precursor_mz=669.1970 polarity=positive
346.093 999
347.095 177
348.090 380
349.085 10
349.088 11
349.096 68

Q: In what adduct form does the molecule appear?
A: [2M+Na]+
Q: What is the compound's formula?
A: C15H18ClN3O3
Q: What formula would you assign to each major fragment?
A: 346.093 C15H18ClN3NaO3+
Q: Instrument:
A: Bruker timsTOF Pro 2
Q: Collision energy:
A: 20 eV
Q: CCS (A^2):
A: 230.9
